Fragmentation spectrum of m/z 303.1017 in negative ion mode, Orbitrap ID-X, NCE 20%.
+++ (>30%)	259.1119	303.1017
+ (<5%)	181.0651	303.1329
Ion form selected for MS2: [M-H]-. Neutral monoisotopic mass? 304.1099. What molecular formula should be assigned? C20H16O3. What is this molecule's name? 2-benzyl-1-hydroxy-5,6-dihydro-3H-benzo[f]chromen-3-one. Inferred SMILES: O=c1oc2c(c(O)c1Cc1ccccc1)-c1ccccc1CC2.
